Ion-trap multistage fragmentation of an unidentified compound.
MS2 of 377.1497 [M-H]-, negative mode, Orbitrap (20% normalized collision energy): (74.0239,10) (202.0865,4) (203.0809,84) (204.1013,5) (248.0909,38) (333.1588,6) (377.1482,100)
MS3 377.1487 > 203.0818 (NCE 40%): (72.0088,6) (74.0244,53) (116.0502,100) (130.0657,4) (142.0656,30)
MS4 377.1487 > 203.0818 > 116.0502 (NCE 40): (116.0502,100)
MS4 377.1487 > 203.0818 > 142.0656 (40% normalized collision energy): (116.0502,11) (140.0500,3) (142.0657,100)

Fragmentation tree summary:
C22H21N2O4- -(C11H10O2)-> C11H11N2O2- -(C3H5NO2)-> C8H6N-
C22H21N2O4- -(C11H10O2)-> C11H11N2O2- -(CH3NO2)-> C10H8N-
Formula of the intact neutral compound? C22H22N2O4. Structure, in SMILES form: OC(=O)C(Cc1c[nH]c2ccccc12)NC(=O)CCc1ccc2c(c1)CCO2.
